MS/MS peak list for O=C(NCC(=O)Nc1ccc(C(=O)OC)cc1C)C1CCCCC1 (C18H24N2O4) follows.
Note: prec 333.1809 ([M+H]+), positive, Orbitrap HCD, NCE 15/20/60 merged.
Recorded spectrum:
-----
55.054 19 <C4H7+>
83.085 79 <C6H11+>
95.085 3 <C7H11+>
111.080 10 <C7H11O+>
112.112 19 <C7H14N+>
140.107 13 <C8H14NO+>
166.086 3 <C9H12NO2+>
168.102 100 <C9H14NO2+>
-----
